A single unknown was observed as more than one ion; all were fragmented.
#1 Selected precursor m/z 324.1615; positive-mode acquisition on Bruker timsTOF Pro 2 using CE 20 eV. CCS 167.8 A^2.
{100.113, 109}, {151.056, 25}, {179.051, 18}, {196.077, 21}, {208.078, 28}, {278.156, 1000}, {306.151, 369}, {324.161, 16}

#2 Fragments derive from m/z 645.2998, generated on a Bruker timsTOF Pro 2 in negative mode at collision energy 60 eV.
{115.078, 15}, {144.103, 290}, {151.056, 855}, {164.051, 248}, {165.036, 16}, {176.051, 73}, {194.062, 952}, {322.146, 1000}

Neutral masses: 323.1542 from 324.1615 as [M+H]+, 323.1535 from 645.2998 as [2M-H]-.
FORMULA: C17H22FNO4
FRAGMENTS: from the [M+H]+ precursor, 306.151 C17H21FNO3+, 278.156 C16H21FNO2+, 100.113 C6H14N+
SMILES: CCC(CC)(CNC(=O)C1COc2cc(F)ccc2C1)C(=O)O
